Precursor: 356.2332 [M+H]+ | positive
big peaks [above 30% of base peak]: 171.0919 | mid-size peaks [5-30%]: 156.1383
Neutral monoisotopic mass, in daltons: 355.2260. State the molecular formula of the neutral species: C21H29N3O2. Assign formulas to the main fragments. 171.0919 C11H11N2+; 156.1383 C9H18NO+. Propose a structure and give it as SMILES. Cc1nn(-c2ccccc2)cc1CNCC1CCC2(CCOCC2)C1O. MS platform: Orbitrap ID-X. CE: 30% (normalized).
